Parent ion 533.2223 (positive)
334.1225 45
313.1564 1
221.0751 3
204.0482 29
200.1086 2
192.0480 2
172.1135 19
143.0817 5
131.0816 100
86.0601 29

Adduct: [M+H]+
Formula: C26H33FN4O5S
Smiles: Cc1ncsc1-c1ccc(CNC(=O)C2CC(O)CN2C(=O)C(NC(=O)C2(F)CC2)C(C)(C)C)c(O)c1
Instrument: Orbitrap ID-X
Collision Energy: NCE 30
